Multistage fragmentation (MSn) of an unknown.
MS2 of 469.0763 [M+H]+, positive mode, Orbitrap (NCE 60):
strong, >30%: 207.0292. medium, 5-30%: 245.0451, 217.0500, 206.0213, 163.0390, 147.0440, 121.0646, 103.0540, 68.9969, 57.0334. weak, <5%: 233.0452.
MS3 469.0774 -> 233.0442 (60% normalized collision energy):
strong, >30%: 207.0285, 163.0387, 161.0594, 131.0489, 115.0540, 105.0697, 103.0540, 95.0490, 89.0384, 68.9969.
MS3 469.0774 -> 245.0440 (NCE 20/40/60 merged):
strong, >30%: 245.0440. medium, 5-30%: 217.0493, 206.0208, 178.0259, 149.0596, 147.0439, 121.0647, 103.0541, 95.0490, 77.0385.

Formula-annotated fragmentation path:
C23H17O11+ -(C11H8O6)-> C12H9O5+
C23H17O11+ -(C10H8O6)-> C13H9O5+
{"formula": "C23H16O11", "name": "cromolyn", "smiles": "O=C(O)c1cc(=O)c2c(OCC(O)COc3cccc4oc(C(=O)O)cc(=O)c34)cccc2o1"}
